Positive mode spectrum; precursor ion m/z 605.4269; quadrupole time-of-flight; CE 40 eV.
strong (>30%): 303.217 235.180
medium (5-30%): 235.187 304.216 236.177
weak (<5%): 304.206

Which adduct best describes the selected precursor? [2M+H]+
Candidate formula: C17H26N4O
Which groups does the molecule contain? urea, imidazole
Q: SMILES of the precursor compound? O=C(NCCCn1ccnc1)N1CC2CC3CC(C2)CC1C3
What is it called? N-[3-(1H-imidazol-1-yl)propyl]-4-azatricyclo[4.3.1.1,3,8]undecane-4-carboxamide
